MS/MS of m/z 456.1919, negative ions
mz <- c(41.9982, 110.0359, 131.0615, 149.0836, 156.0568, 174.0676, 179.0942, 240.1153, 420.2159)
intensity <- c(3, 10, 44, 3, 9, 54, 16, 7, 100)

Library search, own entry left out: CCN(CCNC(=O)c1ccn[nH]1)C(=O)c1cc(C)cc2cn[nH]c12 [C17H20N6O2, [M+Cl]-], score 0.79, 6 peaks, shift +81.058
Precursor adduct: [M+Cl]-
Formulas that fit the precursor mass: C22H27N7O2 (-0.3 ppm), C20H36ClNO6 (-1.5 ppm), C17H27F4N7O (+2.8 ppm), C21H31N3O6 (+2.9 ppm), C20H40NO2PS2 (-3.1 ppm); 46 CHNOPSFCl formulas within 5 ppm
Give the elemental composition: C22H27N7O2
What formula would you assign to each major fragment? 420.2159 C22H26N7O2-; 174.0676 C9H8N3O-; 131.0615 C8H7N2-
Which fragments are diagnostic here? 41.9982 = cyanate
Report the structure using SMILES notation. Cc1nc2c(C(=O)NC3CCCN(c4cc(N5CCOCC5)ncn4)C3)cccc2[nH]1
MS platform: Orbitrap ID-X
CE: merged NCE 15/20/60
